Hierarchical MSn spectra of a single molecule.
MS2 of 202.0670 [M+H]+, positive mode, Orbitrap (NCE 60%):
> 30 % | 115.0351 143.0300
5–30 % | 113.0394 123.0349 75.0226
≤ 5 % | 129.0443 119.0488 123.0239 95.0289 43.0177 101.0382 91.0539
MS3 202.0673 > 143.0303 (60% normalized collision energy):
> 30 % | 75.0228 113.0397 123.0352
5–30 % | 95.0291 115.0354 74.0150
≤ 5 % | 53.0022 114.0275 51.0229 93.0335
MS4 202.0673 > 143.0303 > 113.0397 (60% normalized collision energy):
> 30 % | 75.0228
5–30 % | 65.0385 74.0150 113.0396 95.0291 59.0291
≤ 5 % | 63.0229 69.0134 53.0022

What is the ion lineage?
C9H10F2NO2+ -(C2H5NO)-> C7H5F2O+
- Molecular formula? C9H9F2NO2
- Deduced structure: Fc1ccc(C(N)CC(=O)O)c(F)c1
